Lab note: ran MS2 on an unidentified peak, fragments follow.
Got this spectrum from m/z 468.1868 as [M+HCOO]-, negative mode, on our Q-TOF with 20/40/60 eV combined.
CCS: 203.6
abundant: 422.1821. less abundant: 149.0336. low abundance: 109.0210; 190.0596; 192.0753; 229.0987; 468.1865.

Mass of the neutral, [M+HCOO]- basis: 468.1868 - 44.9982 = 423.1886 Da
Of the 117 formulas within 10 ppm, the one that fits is C20H24F3N5O2 (+0.9 ppm, RDBE 10).
Fragment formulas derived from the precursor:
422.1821 C20H23F3N5O2-, loss of formic acid from the adduct (CH2O2)
192.0753 C7H9F3N3-, loss of C14H16N2O4
149.0336 C5H4F3N2-, loss of C16H21N3O4
Suggested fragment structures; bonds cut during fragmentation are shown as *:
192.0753 *N(C)Cc1cn(C)nc1C(F)(F)F
149.0336 *c1cn(C)nc1C(F)(F)F
Everything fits C(=O)(NC1CCCN(C(=O)c2ccccc2)C1)N(C)Cc1cn(C)nc1C(F)(F)F, a C20H24F3N5O2 molecule.
